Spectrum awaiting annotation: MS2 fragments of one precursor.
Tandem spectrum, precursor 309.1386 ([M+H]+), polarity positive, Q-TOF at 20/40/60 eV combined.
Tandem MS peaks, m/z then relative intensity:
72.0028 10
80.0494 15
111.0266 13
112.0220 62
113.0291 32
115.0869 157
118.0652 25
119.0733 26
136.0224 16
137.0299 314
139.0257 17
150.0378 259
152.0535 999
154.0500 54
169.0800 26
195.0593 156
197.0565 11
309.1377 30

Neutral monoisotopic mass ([M+H]+): 309.1386 - 1.0073 = 308.1313 Da
For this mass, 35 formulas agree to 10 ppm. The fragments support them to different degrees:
C14H20N4O2S +2.0 ppm, 96%
C9H18F2N8S -9.7 ppm, 83%
C12H19F3N4S +10.0 ppm, 83%
Formula C14H20N4O2S matches the most product ion signal (+2.0 ppm, 7 rings plus double bonds).
Assigned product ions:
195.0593 C9H11N2OS+, loss of C5H10N2O
152.0535 C8H10NS+, loss of C6H11N3O2
150.0378 C8H8NS+, loss of C6H13N3O2
137.0299 C7H7NS+, loss of C7H14N3O2
115.0869 C5H11N2O+, loss of C9H10N2OS
113.0291 C5H7NS+, loss of C9H14N3O2
112.0220 C5H6NS+, loss of C9H15N3O2
The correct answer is 1-[cyclopropyl(4-methyl-1,3-thiazol-2-yl)methyl]-3-(1-methyl-2-oxopyrrolidin-3-yl)urea, C14H20N4O2S, SMILES Cc1csc(C(NC(=O)NC2CCN(C)C2=O)C2CC2)n1.
